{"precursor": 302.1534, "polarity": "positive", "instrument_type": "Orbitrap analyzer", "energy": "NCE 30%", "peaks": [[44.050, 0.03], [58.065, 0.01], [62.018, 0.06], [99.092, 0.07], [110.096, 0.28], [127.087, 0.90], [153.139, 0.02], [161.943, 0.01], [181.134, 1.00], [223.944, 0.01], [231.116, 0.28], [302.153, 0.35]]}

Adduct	[M+H]+
Neutral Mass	301.1460
Precursor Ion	C13H24N3O3S+
Formula	C13H23N3O3S
Rdbe	4
Groups	lactam, tertiary amine, sulfonamide, piperidine
Name	N-[1-(1-methyl-2-oxopyrrolidin-3-yl)piperidin-4-yl]cyclopropanesulfonamide
Smiles	CN1CCC(N2CCC(NS(=O)(=O)C3CC3)CC2)C1=O
